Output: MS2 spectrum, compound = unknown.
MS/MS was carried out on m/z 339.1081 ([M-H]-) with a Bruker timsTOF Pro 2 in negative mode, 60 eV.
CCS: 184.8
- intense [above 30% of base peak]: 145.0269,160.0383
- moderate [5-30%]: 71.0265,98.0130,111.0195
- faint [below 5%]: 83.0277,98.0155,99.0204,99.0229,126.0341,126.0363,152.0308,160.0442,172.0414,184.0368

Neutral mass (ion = [M-H]-): 339.1081 + 1.0073 = 340.1154 Da.
Mass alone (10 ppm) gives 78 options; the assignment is C15H15F3N4O2, error +2.0 ppm, RDBE 9.
Going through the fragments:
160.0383 C7H5F3N-, loss of C8H9N3O2
145.0269 C7H4F3-, loss of C8H10N4O2
111.0195 C4H3N2O2-, loss of C11H11F3N2
71.0265 C2H3N2O-, loss of C13H11F3N2O
Substructure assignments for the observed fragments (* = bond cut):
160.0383 *Nc1cccc(C(F)(F)F)c1
145.0269 *c1cccc(C(F)(F)F)c1
71.0265 *NCC(=O)N*
The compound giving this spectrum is N-[(3-cyclopropyl-1,2,4-oxadiazol-5-yl)methyl]-2-{[3-(trifluoromethyl)phenyl]amino}acetamide, C15H15F3N4O2, SMILES O=C(CNc1cccc(C(F)(F)F)c1)NCc1nc(C2CC2)no1.
